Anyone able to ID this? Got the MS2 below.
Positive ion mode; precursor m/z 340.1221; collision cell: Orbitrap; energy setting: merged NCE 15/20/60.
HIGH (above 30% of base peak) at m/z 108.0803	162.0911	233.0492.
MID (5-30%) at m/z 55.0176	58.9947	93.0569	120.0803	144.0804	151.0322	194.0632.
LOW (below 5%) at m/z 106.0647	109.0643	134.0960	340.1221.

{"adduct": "[M+H]+", "formula": "C17H17N5OS", "smiles": "Cc1cccc(NC(=O)CCSc2nnnn2-c2ccccc2)c1"}
